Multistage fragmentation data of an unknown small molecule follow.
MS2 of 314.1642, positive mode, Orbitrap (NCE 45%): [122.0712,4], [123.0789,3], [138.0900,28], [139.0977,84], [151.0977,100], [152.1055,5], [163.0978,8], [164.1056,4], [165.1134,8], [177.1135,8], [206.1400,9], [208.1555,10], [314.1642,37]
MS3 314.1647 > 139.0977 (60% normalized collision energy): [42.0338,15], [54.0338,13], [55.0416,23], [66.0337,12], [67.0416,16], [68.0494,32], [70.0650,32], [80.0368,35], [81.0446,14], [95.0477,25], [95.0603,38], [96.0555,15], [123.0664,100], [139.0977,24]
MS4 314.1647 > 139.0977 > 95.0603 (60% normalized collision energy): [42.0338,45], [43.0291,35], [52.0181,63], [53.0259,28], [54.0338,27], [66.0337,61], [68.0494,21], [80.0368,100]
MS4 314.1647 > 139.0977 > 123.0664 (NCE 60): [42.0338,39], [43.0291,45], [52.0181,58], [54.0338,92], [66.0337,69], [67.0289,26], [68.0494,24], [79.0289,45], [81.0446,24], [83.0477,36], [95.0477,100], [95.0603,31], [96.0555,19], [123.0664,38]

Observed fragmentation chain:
C13H24N5O2S+ -(C7H13NO2S)-> C6H11N4+ -(CH4N2)-> C5H7N2+
C13H24N5O2S+ -(C7H13NO2S)-> C6H11N4+ -(CH4)-> C5H7N4+
Adduct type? [M+H]+
Empirical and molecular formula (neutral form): C13H23N5O2S
Inferred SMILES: N(C)(C)c1cnnc(N2CCN(S(=O)(=O)CCC)CC2)c1
